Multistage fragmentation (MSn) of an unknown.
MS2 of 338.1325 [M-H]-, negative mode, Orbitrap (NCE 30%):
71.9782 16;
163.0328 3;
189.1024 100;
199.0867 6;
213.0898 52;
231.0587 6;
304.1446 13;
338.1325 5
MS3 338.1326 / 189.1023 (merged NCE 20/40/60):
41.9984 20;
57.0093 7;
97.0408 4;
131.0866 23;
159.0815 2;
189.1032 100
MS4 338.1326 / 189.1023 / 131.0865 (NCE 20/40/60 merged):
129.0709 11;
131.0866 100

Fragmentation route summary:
C19H20N3OS-, minus C8H7NS gives C11H13N2O-, minus CH2N2O gives C10H11-
Formula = C19H21N3OS
Name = N-benzyl-2-{[2-(4-methylphenyl)cyclopropyl]carbonyl}hydrazinecarbothioamide
Smiles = Cc1ccc(C2CC2C(=O)NNC(=S)NCc2ccccc2)cc1
